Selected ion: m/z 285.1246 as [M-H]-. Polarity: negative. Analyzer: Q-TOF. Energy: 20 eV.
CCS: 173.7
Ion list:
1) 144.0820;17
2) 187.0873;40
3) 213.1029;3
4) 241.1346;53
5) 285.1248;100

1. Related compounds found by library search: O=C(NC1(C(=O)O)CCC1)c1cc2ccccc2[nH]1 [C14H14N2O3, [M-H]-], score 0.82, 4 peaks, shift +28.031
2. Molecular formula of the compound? C16H18N2O3
3. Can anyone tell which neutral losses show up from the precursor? CO2 (carbon dioxide) to 241.1346
4. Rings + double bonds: 9
5. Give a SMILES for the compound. CCn1cc(C(=O)N2CCC(C(=O)O)C2)c2ccccc21
